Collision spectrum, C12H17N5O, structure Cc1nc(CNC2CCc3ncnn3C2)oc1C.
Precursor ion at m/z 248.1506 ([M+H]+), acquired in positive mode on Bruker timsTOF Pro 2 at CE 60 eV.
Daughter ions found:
| Mass | RelativeIntensity | label |
| --- | --- | --- |
| 68.0499 | 17 | C4H6N+ |
| 69.0339 | 35 |  |
| 70.0656 | 5 | C4H8N+ |
| 78.0336 | 5 | C5H4N+ |
| 80.0507 | 4 | C5H6N+ |
| 82.0655 | 6 | C5H8N+ |
| 83.0475 | 5 |  |
| 84.0566 | 7 | C3H6N3+ |
| 95.0608 | 8 | C5H7N2+ |
| 96.0559 | 21 | C4H6N3+ |
| 98.0612 | 20 | C5H8NO+ |
| 107.0476 | 3 |  |
| 110.0606 | 100 | C6H8NO+ |
| 117.0704 | 2 |  |
| 120.0559 | 8 | C6H6N3+ |
| 122.0721 | 26 | C6H8N3+ |
